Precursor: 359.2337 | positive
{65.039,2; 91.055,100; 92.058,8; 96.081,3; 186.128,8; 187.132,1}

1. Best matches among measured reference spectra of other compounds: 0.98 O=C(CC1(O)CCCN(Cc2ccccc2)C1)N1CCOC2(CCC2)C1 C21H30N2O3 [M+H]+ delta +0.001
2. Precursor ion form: [M+H]+
3. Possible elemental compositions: C21H30N2O3 (+2.2 ppm), C15H31N6O2P (+5.1 ppm), C14H27FN8O2 (+6.5 ppm), C21H33ClF2 (+7.1 ppm), C18H31F5O (-8.6 ppm); 29 CHNOPSFCl formulas within 10 ppm
4. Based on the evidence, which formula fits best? C21H30N2O3
5. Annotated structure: OC1(CC(=O)N2CC3(CCCOC3)C2)CCCN(Cc2ccccc2)C1
6. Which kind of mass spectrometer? Bruker timsTOF Pro 2
7. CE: 60 eV
8. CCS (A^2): 191.4
